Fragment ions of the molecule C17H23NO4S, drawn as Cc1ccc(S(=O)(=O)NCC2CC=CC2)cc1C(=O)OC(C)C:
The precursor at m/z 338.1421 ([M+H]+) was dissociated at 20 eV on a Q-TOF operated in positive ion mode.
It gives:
High (over 30%): [241.053 / 338.142 / 270.080 / 228.033 / 81.070 / 296.095]
Mid (5 to 30%): [216.033 / 258.080 / 135.044 / 205.098 / 199.007 / 177.092 / 243.051 / 272.078]
Low (up to 5%): [79.055 / 298.093 / 96.081]
